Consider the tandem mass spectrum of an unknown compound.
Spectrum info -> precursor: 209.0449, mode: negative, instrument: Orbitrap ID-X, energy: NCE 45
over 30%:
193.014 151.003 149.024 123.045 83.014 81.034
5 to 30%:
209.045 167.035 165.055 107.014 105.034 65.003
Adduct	[M-H]-
Formula	C10H10O5
Name	2,4-Diacetylphloroglucinol
Smiles	CC(=O)c1c(O)cc(O)c(C(C)=O)c1O
